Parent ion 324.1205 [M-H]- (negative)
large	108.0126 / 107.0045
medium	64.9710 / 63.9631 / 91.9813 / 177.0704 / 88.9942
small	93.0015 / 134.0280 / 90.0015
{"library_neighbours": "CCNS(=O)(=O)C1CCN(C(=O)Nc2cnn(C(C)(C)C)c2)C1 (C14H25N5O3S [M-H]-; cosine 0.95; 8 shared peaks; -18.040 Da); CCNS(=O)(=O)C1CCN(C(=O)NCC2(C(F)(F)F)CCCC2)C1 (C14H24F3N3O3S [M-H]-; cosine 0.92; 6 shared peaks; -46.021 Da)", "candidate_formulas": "C12H21F2N3O3S (+1.9 ppm), C17H24ClNOS (+3.3 ppm), C15H17F6N (+3.9 ppm), C12H16FN7O3 (-6.4 ppm), C10H20F5N3OS (+9.4 ppm); 46 CHNOPSFCl formulas within 10 ppm", "formula": "C12H21F2N3O3S", "precursor_ion": "C12H20F2N3O3S-", "fragments": "177.0704 C6H13N2O2S-, 108.0126 C2H6NO2S-, 93.0015 C2H5O2S-, 91.9813 CH2NO2S-, 88.9942 C2H3NOS-, 64.9710 HO2S-, 63.9631 O2S-", "groups": "sulfonamide; urea; pyrrolidine", "smiles": "CCNS(=O)(=O)C1CCN(C(=O)NCC2(C(F)F)CC2)C1", "name": "N-{[1-(difluoromethyl)cyclopropyl]methyl}-3-(ethylsulfamoyl)pyrrolidine-1-carboxamide", "instrument": "Bruker timsTOF Pro 2", "collision_energy": "60 eV", "ccs": "167.1"}
